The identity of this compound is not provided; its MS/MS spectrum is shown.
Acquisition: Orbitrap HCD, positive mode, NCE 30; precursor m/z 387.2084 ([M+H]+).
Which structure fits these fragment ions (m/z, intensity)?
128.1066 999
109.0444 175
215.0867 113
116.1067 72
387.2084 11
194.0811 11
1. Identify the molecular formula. C22H27FN2O3
2. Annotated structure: c1cc(CNC(=O)C(C)(C)N2CCOCC2)ccc1OCc1cccc(F)c1
